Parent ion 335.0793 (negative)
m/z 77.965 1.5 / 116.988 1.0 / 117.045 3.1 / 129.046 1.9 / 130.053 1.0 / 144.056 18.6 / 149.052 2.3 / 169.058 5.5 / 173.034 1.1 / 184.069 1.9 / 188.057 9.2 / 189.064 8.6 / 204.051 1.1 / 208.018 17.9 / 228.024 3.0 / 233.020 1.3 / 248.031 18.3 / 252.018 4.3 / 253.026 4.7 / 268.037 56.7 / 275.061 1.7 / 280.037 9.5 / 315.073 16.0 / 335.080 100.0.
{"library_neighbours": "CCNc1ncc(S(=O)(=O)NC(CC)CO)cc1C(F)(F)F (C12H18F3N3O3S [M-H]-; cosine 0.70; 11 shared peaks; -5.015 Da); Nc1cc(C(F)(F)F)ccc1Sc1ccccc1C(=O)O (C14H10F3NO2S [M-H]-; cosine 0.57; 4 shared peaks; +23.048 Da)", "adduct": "[M-H]-", "neutral_mass": "336.0868", "candidate_formulas": "C11H17ClF4N2O3 (+0.6 ppm), C12H15F3N4O2S (-0.6 ppm), C15H17N2O5P (-2.8 ppm), C10H22Cl2N2O6 (+3.2 ppm), C9H17Cl2F3N6 (+6.5 ppm); 94 CHNOPSFCl formulas within 10 ppm", "formula": "C12H15F3N4O2S", "smiles": "CCNc1ncc(S(=O)(=O)NCC(C)C#N)cc1C(F)(F)F", "instrument": "Bruker timsTOF Pro 2", "collision_energy": "20/40/60 eV combined", "ccs": "174.3"}
